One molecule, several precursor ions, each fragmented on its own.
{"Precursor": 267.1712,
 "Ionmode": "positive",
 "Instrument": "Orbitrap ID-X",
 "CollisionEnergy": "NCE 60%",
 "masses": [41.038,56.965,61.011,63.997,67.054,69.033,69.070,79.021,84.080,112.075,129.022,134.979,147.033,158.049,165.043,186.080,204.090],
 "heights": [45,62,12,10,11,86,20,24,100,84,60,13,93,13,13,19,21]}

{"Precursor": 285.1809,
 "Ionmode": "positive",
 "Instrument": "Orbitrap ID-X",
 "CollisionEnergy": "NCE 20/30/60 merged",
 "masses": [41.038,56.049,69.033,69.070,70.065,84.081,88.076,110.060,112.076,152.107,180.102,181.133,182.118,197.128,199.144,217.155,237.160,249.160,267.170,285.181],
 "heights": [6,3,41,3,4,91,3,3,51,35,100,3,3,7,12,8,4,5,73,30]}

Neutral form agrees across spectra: 284.1745 from 267.1712 as [M+H-H2O]+, 284.1736 from 285.1809 as [M+H]+.
Q: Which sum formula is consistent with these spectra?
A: C14H24N2O4
Q: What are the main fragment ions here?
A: from the [M+H]+ precursor, 267.170 C14H23N2O3+; 180.102 C10H14NO2+; 112.076 C6H10NO+; 84.081 C5H10N+; 69.033 C4H5O+
Q: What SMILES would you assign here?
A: CC(O)(CO)CNC(=O)C1CCCN(C(=O)C2CC2)C1
